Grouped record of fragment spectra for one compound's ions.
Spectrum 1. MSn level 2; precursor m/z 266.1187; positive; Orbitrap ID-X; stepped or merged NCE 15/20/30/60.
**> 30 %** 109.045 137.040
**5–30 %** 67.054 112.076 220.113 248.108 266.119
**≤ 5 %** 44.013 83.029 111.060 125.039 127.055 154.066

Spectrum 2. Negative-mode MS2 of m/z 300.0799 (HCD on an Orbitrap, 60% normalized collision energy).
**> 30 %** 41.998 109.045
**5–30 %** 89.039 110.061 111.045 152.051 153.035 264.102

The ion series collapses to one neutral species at 265.1114 from 266.1187 as [M+H]+, 265.1105 from 300.0799 as [M+Cl]-.
{"formula": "C14H16FNO3", "fragments": "from the [M+H]+ precursor, 220.113 C13H15FNO+, 137.040 C8H6FO+, 112.076 C6H10NO+, 109.045 C7H6F+, 67.054 C5H7+", "smiles": "Cc1ccc(F)cc1C(=O)NC1CCC(C(=O)O)C1"}
